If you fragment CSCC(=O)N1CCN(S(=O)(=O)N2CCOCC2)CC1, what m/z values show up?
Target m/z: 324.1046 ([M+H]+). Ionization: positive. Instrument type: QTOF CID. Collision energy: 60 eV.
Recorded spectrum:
68.0495 92 C4H6N+
70.0654 255 C4H8N+
83.0607 879 C4H7N2+
85.0761 943 C4H9N2+
86.0598 126 C4H8NO+
88.0761 999 C4H10NO+
130.0323 99 C5H8NOS+
149.0388 279 C4H9N2O2S+
CCS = 166.5
